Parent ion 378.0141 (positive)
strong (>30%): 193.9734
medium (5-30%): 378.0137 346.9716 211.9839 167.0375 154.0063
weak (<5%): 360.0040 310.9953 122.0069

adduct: [M+H]+
formula: C16H12ClN3O2S2
precursor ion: C16H13ClN3O2S2+
fragments: 346.9716 C15H8ClN2O2S2+; 193.9734 C8H4NOS2+; 167.0375 C8H8ClN2+
smiles: CNC(=O)c1ccc(Cl)c(NC(=O)c2csc(-c3cccs3)n2)c1
instrument: Bruker timsTOF Pro 2
collision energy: 20 eV
ccs: 191.0
